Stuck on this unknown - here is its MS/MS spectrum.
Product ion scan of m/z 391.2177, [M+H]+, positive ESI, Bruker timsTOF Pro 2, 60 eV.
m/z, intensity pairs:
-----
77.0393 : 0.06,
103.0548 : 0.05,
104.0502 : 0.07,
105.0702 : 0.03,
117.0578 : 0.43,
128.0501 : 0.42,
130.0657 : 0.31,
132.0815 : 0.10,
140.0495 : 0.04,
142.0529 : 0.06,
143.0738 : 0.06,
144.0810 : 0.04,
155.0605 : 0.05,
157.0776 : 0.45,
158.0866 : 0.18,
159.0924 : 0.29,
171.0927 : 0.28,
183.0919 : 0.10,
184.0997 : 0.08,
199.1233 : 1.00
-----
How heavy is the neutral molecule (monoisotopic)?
390.2089
Which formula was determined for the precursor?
C20H31N4O2S+
Composition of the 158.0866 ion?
C7H14N2S+
Product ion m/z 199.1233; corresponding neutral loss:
C7H16N2O2S
List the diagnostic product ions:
77.0393 = phenyl
MolecularFormula:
C20H30N4O2S
Resolved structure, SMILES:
CC(C)c1nn(-c2ccccc2)cc1CNC1CCCCC1NS(C)(=O)=O
Which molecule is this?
N-[2-({[1-phenyl-3-(propan-2-yl)-1H-pyrazol-4-yl]methyl}amino)cyclohexyl]methanesulfonamide
